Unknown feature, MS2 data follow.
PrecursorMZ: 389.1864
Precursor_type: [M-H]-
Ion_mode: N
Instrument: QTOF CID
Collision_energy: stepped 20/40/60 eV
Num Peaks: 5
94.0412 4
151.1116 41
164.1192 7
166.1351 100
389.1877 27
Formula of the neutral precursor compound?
C19H27ClN6O
What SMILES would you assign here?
CC(C)CCc1cc(NC(=O)NC2CCN(c3ncccc3Cl)C2)n(C)n1
